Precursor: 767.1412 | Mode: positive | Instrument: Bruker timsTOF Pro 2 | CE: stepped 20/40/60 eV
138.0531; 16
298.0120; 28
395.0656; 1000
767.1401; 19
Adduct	[2M+Na]+
Neutral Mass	372.0755
Formula	C16H15F3N2O3S
Smiles	O=C(O)C1CCCN1C(=O)CCc1nc2cc(C(F)(F)F)ccc2s1
